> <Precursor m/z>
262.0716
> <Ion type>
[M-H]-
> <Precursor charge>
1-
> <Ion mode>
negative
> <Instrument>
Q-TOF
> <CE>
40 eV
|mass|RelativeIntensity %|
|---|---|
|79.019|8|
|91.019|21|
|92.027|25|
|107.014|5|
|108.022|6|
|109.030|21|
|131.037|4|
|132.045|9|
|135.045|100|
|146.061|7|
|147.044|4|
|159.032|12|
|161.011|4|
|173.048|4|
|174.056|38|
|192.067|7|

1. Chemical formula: C13H13NO5
2. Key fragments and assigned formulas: 174.056 C10H8NO2-, 146.061 C9H8NO-, 135.045 C8H7O2-, 132.045 C8H6NO-, 109.030 C6H5O2-, 92.027 C6H4O-, 91.019 C6H3O-, 79.019 C5H3O-
3. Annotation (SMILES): O=C(NC1(C(=O)O)CC1)c1cccc2c1OCCO2
